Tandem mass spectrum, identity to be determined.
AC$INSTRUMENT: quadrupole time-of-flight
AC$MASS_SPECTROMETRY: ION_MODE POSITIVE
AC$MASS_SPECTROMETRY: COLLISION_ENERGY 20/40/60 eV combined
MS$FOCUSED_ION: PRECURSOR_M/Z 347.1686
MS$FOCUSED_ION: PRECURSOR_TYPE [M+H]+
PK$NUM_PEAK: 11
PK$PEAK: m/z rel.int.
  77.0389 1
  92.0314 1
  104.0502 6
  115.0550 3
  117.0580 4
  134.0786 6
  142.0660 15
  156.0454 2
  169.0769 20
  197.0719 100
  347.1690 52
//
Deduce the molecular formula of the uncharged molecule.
C18H20F2N4O
What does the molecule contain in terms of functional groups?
amide, tertiary amine, benzene ring, pyrrolidine, pyrimidine
Deduced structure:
Cc1nc(-c2ccccc2)ncc1C(=O)NC1CCN(CC(F)F)C1
Identify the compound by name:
N-[1-(2,2-difluoroethyl)pyrrolidin-3-yl]-4-methyl-2-phenylpyrimidine-5-carboxamide
